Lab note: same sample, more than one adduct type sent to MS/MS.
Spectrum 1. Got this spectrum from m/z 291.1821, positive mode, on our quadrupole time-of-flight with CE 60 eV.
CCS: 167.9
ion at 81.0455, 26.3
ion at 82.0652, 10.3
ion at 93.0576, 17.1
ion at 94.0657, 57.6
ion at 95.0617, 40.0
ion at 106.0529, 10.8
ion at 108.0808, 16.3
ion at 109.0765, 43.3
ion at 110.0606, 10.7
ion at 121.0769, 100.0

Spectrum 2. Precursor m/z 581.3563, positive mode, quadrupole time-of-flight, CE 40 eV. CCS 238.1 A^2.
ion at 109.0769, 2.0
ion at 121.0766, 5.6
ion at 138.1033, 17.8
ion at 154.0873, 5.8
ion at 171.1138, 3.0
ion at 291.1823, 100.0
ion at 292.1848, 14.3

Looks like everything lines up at 290.1748 from 291.1821 as [M+H]+, 290.1745 from 581.3563 as [2M+H]+ neutral.
1. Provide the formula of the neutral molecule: C15H22N4O2
2. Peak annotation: from the [2M+H]+ precursor, 291.1823 C15H23N4O2+, 154.0873 C8H12NO2+, 138.1033 C7H12N3+, 121.0766 C7H9N2+
3. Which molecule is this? 6-ethyl-4-{2H,4H,5H,6H,7H,8H-pyrazolo[4,3-c]azepine-5-carbonyl}piperidin-2-one
4. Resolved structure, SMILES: CCC1CC(C(=O)N2CCCc3n[nH]cc3C2)CC(=O)N1
